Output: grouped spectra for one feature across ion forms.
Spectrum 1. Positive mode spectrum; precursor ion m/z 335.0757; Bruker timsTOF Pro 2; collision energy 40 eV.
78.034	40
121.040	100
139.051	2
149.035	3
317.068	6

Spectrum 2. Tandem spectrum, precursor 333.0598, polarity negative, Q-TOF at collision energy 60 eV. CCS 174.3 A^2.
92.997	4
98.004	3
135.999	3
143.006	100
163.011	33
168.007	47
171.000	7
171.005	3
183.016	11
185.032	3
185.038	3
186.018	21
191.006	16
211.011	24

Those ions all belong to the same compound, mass 334.0684 from 335.0757 as [M+H]+; 334.0671 from 333.0598 as [M-H]-.
Determine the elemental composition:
C15H9F3N4O2
Assign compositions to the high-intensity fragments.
from the [M+H]+ precursor, 149.035 C7H5N2O2+; 121.040 C6H5N2O+; 78.034 C5H4N+
Molecular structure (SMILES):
N#Cc1ccc(NC(=O)c2ccc(C(N)=O)cn2)cc1C(F)(F)F
